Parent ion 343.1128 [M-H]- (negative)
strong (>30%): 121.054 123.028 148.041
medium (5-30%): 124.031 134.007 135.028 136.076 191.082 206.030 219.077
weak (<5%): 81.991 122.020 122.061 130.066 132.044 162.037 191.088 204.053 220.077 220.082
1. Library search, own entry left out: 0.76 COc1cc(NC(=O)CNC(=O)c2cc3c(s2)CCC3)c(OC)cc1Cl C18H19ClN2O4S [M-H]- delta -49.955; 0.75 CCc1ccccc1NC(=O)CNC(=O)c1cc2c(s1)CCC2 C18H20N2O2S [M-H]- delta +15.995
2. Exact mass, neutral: 344.1195
3. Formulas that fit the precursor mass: C18H20N2O3S (+1.8 ppm), C16H22FO5P (+3.5 ppm), C9H25N6O2PS2 (-5.0 ppm), C15H21F5OS (-9.4 ppm), C14H16N8OS (+9.6 ppm); 80 CHNOPSFCl formulas within 10 ppm
4. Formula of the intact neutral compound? C18H20N2O3S
5. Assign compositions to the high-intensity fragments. 219.077 C11H11N2O3-; 206.030 C10H8NO2S-; 191.082 C10H11N2O2-; 148.041 C8H6NO2-; 136.076 C8H10NO-; 135.028 C8H7S-; 123.028 C7H7S-; 121.054 C7H7NO-
6. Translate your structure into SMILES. COc1ccc(C)cc1NC(=O)CNC(=O)c1cc2c(s1)CCC2
7. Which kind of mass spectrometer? Bruker timsTOF Pro 2
8. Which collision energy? 40 eV
9. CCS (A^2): 190.2
